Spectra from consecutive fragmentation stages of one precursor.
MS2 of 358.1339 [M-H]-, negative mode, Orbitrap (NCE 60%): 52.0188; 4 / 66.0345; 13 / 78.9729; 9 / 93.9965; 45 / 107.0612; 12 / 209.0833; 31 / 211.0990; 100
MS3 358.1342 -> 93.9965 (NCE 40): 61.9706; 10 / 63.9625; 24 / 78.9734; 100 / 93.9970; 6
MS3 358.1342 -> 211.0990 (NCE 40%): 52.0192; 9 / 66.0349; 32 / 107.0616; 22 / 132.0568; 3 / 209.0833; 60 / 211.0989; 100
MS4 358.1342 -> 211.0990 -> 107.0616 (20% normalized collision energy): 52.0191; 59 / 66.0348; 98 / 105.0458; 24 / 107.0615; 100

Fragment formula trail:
C17H20N5O2S- -(C16H16N4)-> CH4NO2S-
C17H20N5O2S- -(C5H9NO2S)-> C12H11N4-
Formula: C17H21N5O2S
Smiles: CS(=O)(=O)NC1CC(Nc2nc(-c3cccnc3)nc3c2CCC3)C1
